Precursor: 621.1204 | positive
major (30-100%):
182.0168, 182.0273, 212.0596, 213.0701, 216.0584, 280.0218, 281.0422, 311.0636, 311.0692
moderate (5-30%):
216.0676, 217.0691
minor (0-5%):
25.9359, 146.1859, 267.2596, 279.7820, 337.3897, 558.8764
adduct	[2M+H]+
neutral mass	310.0558
formula	C12H14N4O2S2
rdbe	8
smiles	CNS(=O)(=O)c1ccc2c(c1)CCN2Cc1csnn1
instrument	Bruker timsTOF Pro 2
collision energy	40 eV
ccs	223.4
